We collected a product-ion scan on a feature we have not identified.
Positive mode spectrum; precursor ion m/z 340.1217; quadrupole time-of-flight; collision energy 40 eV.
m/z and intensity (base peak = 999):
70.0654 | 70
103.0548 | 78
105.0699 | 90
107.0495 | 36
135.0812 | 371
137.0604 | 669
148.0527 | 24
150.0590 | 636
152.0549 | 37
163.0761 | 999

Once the [M+H]+ adduct is accounted for, M = 340.1217 - 1.0073 = 339.1144 Da.
There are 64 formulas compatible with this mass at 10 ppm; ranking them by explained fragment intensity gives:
C16H21NO5S +1.1 ppm, 100%
C17H17N5OS -2.8 ppm, 100%
C11H16F3N5O4 -3.0 ppm, 100%
Although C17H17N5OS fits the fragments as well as C16H21NO5S does, the formula is C16H21NO5S (+1.1 ppm, RDBE 7).
MS2 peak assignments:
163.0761 C10H11O2+, loss of C6H11NO3S
150.0590 C5H12NO2S+, loss of C11H10O3
137.0604 C8H9O2+, loss of C8H13NO3S
135.0812 C9H11O+, loss of C7H11NO4S
105.0699 C8H9+, loss of C8H13NO5S
103.0548 C8H7+, loss of C8H15NO5S
70.0654 C4H8N+, loss of C12H14O5S; pyrrolinium (proline/pyrrolidine immonium)
Putative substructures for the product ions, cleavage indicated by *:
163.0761 *C1COc2cc(OC)ccc2C1
150.0590 *N1CCC(S(C)(=O)=O)C1
135.0812 *c1ccc2c(c1)OCC(*)C2
70.0654 *C1CCN(*)C1
Formula C16H21NO5S - structure COc1ccc2c(c1)OCC(C(=O)N1CCC(S(C)(=O)=O)C1)C2.
